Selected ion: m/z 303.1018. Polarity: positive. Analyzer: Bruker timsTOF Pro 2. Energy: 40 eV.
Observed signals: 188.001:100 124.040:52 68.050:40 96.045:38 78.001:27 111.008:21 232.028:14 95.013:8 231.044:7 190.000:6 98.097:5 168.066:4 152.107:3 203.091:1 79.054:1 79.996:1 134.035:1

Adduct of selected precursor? [M+H]+
Predicted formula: C12H18N2O5S
Note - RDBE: 5
Translate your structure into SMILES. CCC1CN(C(=O)c2ccc(S(=O)(=O)NC)o2)CCO1
